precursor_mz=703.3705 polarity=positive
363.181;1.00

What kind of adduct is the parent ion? [2M+Na]+. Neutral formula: C19H24N4O2. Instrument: Bruker timsTOF Pro 2. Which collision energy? 40 eV. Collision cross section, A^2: 267.3.
